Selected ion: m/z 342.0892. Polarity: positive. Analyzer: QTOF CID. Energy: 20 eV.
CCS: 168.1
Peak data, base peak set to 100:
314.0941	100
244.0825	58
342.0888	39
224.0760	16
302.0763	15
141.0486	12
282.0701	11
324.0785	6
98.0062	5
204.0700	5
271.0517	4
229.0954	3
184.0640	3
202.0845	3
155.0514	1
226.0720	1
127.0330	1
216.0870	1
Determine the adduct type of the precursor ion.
[M+H]+
Q: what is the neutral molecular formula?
C15H14F3N3OS
Which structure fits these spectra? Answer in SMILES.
O=C1NCCN(Cc2cscn2)C1c1ccccc1C(F)(F)F
